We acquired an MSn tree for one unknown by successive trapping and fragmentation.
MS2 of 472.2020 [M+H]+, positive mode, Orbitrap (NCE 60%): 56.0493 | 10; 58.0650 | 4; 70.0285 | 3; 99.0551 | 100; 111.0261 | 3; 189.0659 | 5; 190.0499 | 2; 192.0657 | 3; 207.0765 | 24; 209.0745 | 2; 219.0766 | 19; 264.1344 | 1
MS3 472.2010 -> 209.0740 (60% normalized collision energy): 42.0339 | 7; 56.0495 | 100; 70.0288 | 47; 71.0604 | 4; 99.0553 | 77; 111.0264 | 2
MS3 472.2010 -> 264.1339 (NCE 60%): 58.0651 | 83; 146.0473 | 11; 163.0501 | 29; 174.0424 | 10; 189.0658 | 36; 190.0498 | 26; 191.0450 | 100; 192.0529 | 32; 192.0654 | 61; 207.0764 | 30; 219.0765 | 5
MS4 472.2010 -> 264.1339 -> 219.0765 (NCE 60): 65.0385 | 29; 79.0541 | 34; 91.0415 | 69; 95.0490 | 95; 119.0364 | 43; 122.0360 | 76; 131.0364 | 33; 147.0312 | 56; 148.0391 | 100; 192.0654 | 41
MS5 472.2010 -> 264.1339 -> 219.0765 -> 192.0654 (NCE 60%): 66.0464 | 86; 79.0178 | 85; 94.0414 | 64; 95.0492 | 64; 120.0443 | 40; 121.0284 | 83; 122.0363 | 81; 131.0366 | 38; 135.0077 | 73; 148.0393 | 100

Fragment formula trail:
C23H30N5O4S+ -(C13H17N3O3)-> C10H13N2OS+
C23H30N5O4S+ -(C10H12N2OS)-> C13H18N3O3+ -(C2H7N)-> C11H11N2O3+ -(CHN)-> C10H10NO3+
{"formula": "C23H29N5O4S", "smiles": "N(CCN1CCc2sccc2C1)C(=O)N(CC)Cc1nc2cc(OC)c(OC)cc2c(=O)[nH]1"}
